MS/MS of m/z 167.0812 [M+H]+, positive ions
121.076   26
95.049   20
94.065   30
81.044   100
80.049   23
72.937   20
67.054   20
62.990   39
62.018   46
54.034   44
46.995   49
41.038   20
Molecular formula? C8H10N2O2
Which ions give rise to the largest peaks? 121.076 C7H9N2+; 81.044 C4H5N2+; 41.038 C3H5+
Identify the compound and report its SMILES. O=C(O)Cn1ccc(C2CC2)n1
Which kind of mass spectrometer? Orbitrap ID-X
CE: 60% (normalized)
